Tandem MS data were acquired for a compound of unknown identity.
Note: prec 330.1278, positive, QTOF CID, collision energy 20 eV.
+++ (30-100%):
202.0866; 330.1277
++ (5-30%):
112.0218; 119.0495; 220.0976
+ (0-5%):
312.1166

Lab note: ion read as [M+H]+, so M = 330.1278 - 1.0073 = 329.1205 Da.
For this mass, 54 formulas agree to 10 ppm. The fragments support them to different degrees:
C14H20FN3O3S -1.3 ppm, 100%
C17H19N3O2S +2.2 ppm, 100%
C14H17F2N3O4 +5.5 ppm, 100%
Coverage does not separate C17H19N3O2S from C14H17F2N3O4; the formula is C17H19N3O2S (+2.2 ppm, RDBE 10).
Product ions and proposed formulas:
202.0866 C12H12NO2+, loss of C5H8N2S
119.0495 C8H7O+, loss of C9H13N3OS
112.0218 C5H6NS+, loss of C12H14N2O2
Identified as Cc1csc(CNC(=O)c2cccc(CN3CCCC3=O)c2)n1 (molecular formula C17H19N3O2S).
